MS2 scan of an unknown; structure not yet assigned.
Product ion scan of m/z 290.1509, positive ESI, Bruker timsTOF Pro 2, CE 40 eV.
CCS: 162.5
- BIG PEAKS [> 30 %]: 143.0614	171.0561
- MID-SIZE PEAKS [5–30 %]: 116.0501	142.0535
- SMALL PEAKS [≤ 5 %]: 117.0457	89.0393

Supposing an [M+H]+ ion, M works out to 290.1509 - 1.0073 = 289.1436 Da.
Of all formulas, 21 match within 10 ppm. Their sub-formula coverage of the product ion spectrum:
C15H19N3O3 +3.4 ppm, 100%
C13H16FN7 -5.2 ppm, 63%
C9H20N7O2P +7.0 ppm, 42%
C8H16FN9O2 +8.7 ppm, 87%
best_formula=C15H19N3O3 ppm_error=+3.4 rdbe=8
So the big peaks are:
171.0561 C10H7N2O+, loss of C5H13NO2
143.0614 C9H7N2+, loss of C6H13NO3
142.0535 C9H6N2+, loss of C6H14NO3
116.0501 C8H6N+, loss of C7H14N2O3
Answer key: N-(2-hydroxy-3-methoxypropyl)-N-methyl-3-(1H-pyrazol-1-yl)benzamide (C15H19N3O3); SMILES COCC(O)CN(C)C(=O)c1cccc(-n2cccn2)c1
